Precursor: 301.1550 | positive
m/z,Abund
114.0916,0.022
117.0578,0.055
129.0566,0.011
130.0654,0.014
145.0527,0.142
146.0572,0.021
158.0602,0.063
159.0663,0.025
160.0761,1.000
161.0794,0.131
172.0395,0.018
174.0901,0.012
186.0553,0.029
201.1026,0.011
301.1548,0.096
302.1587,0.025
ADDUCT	[M+H]+
FORMULA	C17H20N2O3
FRAGMENTS	160.0761 C10H10NO+, 158.0602 C10H8NO+, 145.0527 C9H7NO+, 117.0578 C8H7N+
SMILES	n1cc(OC)c(C(=O)N2CCOCCC2C)c2ccccc12
NAME	3-methoxy-4-(5-methyl-1,4-oxazepane-4-carbonyl)quinoline
INSTRUMENT	Bruker timsTOF Pro 2
COLLISION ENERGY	40 eV
CCS	168.0
